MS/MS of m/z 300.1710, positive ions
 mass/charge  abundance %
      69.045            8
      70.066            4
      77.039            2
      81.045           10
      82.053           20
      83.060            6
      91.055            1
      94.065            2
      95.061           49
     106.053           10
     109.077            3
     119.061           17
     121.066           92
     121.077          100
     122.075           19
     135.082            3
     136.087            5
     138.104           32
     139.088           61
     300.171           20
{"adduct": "[M+H]+", "formula": "C17H21N3O2", "precursor_ion": "C17H22N3O2+", "diagnostic_ions": "121.066 = methoxybenzyl", "smiles": "COc1ccc(CCC(=O)NC2CCc3nccn3C2)cc1", "name": "N-{5H,6H,7H,8H-imidazo[1,2-a]pyridin-6-yl}-3-(4-methoxyphenyl)propanamide", "instrument": "Bruker timsTOF Pro 2", "collision_energy": "40 eV", "ccs": "164.3"}
